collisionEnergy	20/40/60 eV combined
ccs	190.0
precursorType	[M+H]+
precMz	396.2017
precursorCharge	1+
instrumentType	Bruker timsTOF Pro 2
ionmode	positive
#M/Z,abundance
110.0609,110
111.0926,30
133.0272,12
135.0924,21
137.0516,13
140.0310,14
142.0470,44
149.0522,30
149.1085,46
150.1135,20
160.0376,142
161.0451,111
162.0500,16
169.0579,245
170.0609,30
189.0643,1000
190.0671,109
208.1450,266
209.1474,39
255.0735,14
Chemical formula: C19H24F3N5O. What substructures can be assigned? lactam; secondary amine; pyridine; pyrazole; trifluoromethyl. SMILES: Cc1nn(C)c(C)c1C1C(CNCc2ncccc2C(F)(F)F)CC(=O)N1C.
